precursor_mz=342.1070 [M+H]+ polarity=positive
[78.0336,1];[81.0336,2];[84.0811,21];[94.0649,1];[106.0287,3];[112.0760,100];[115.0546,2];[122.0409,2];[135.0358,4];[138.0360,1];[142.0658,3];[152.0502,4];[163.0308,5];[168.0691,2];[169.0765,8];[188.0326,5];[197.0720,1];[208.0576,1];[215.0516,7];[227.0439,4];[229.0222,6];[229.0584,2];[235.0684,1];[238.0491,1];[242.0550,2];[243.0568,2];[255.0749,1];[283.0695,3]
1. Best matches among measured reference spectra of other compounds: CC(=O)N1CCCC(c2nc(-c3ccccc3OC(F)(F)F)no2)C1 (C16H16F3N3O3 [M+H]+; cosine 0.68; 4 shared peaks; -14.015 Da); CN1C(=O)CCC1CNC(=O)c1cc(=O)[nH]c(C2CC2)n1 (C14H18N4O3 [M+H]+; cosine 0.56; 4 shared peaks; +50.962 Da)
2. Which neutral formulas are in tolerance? C10H18ClF2N7S (-1.1 ppm), C15H14F3N3O3 (+2.9 ppm), C15H17ClF5N (+8.1 ppm), C15H20ClN3O2S (+9.5 ppm); 80 CHNOPSFCl formulas within 10 ppm
3. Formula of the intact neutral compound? C15H14F3N3O3
4. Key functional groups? amide; benzene ring; trifluoromethyl
5. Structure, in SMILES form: CNC(=O)C1(c2nc(-c3ccccc3OC(F)(F)F)no2)CCC1
6. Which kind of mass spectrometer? Bruker timsTOF Pro 2
7. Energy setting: 40 eV
8. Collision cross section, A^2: 169.5
